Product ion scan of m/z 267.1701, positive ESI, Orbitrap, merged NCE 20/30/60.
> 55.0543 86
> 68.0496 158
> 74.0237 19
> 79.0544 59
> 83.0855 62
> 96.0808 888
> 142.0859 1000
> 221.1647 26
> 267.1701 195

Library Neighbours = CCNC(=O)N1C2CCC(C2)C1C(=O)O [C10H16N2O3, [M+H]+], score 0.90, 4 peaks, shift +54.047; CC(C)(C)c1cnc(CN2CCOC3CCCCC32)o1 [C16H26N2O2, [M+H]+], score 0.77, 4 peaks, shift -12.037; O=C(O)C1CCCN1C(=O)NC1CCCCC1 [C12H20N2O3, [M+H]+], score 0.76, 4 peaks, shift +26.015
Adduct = [M+H]+
Candidate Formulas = C14H22N2O3 (-0.8 ppm), C9H23ClN6O (+2.4 ppm), C8H23N6O2P (+3.1 ppm), C7H22N8OS (-3.4 ppm); 6 CHNOPSFCl formulas within 5 ppm
Formula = C14H22N2O3
Smiles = O=C(O)C1C2CCC(C2)N1C(=O)NC1CCCCC1
